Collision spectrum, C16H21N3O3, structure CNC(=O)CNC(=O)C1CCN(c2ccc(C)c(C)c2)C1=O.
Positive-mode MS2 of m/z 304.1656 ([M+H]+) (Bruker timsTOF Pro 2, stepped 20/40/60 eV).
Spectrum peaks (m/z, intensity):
105.070 10 C8H9+
132.081 6 C9H10N+
145.090 6 C10H11N+
146.061 11 C9H8NO+
188.108 44 C12H14NO+
216.103 100 C13H14NO2+
245.129 97 C14H17N2O2+
273.124 15 C15H17N2O3+
